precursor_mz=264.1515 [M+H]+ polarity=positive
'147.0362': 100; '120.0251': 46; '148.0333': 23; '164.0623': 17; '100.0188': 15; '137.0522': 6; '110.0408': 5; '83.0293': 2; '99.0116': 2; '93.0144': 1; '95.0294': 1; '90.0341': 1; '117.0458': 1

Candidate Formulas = C16H22ClN (+0.6 ppm), C14H18FN3O (+3.2 ppm), C9H18F5N3 (+8.1 ppm); 11 CHNOPSFCl formulas within 10 ppm
Formula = C14H18FN3O
Precursor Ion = C14H19FN3O+
Fragments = 164.0623 C8H7FN3+, 147.0362 C8H4FN2+
Smiles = CC(C)C(CCO)Nc1ncnc2ccc(F)cc12
Instrument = Bruker timsTOF Pro 2
Collision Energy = 60 eV
Ccs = 159.6
